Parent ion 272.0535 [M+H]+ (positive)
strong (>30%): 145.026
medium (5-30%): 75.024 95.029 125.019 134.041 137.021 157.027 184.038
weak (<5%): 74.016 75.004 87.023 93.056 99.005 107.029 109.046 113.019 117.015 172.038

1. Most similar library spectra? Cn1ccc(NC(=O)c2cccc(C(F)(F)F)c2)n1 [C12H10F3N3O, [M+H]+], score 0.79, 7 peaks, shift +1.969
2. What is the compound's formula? C12H8F3NO3
3. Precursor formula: C12H9F3NO3+
4. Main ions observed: 184.038 C9H5F3N+; 145.026 C7H4F3+; 125.019 C7H3F2+; 107.029 C7H4F+
5. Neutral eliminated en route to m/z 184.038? C3H4O3
6. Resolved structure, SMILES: Cc1onc(-c2ccc(C(F)(F)F)cc2)c1C(=O)O
7. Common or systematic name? 5-methyl-3-[4-(trifluoromethyl)phenyl]-1,2-oxazole-4-carboxylic acid
8. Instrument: Bruker timsTOF Pro 2
9. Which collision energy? 60 eV
10. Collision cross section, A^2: 155.3
